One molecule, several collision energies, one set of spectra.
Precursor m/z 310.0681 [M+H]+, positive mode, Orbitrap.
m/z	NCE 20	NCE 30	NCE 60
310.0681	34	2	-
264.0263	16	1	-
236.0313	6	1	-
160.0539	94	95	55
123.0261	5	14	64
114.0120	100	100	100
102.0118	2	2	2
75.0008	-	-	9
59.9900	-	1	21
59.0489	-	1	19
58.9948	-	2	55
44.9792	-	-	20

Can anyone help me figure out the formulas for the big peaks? 264.0263 C11H10N3OS2+; 160.0539 C5H10N3OS+; 123.0261 C7H7S+; 114.0120 C3H4N3S+; 59.9900 CH2NS+; 59.0489 C3H7O+; 58.9948 C2H3S+; 44.9792 CHS+. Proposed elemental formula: C13H15N3O2S2. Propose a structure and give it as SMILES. CCOCc1nnc(NC(=O)CSc2ccccc2)s1.
